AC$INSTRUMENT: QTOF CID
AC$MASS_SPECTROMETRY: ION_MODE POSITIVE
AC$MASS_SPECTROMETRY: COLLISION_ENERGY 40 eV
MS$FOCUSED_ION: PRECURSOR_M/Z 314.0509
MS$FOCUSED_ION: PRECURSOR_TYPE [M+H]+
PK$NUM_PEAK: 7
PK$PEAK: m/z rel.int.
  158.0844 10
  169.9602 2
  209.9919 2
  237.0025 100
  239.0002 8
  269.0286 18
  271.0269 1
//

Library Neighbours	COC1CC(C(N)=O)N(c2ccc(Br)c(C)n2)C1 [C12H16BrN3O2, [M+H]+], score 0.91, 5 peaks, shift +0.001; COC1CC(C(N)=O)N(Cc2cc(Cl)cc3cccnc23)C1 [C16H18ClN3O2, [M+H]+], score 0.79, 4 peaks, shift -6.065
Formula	C12H16BrN3O2
Neutral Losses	CH3NO (formamide (or NH3 + CO)) to 269.0286
Groups	amide; methoxy; pyridine; pyrrolidine; aryl bromide
Smiles	COC1CC(C(N)=O)N(c2cc(C)c(Br)cn2)C1
